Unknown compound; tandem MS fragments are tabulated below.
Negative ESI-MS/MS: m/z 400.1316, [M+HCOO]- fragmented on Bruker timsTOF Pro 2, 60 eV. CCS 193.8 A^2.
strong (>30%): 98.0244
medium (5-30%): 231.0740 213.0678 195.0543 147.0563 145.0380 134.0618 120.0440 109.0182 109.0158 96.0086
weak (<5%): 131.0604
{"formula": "C19H18FN3O3", "smiles": "NC(=O)c1cccc(CNC(=O)C2CC(=O)N(c3ccccc3F)C2)c1"}
